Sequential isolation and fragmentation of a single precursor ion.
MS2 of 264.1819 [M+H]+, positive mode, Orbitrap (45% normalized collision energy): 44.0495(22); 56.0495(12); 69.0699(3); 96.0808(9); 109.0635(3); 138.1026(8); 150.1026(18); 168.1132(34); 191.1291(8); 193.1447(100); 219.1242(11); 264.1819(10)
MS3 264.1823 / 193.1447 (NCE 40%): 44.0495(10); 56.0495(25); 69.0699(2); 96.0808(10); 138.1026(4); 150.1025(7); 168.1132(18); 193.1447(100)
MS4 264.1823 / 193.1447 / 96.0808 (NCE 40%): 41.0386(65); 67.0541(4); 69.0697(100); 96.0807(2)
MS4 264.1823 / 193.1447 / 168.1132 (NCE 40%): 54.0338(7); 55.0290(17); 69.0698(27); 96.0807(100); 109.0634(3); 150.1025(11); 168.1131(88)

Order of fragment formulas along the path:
C13H22N5O+, minus C3H5NO gives C10H17N4+
- Composition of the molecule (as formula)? C13H21N5O
- Can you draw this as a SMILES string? c1(C2CCCC2)nnc2n1CCN(C(=O)NCC)C2
